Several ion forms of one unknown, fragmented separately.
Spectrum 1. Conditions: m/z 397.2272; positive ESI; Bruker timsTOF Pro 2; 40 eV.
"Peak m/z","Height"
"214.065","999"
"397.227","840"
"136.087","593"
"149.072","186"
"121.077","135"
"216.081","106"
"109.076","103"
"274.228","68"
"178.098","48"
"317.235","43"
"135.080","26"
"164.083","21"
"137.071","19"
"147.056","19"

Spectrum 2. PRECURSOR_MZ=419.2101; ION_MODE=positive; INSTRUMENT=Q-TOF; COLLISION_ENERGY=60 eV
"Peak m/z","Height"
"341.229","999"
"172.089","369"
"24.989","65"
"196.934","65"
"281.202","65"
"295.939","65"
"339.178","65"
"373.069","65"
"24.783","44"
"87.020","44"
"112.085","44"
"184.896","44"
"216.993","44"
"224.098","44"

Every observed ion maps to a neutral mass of 396.2199 from 397.2272 as [M+H]+; 396.2209 from 419.2101 as [M+Na]+.
{"formula": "C19H32N4O3S", "fragments": "from the [M+Na]+ precursor, 341.229 C18H30N4NaO+", "smiles": "Cn1ncc2c1CCN(S(C)(=O)=O)C2C(=O)NCC(C)(C)C1CCCCC1"}
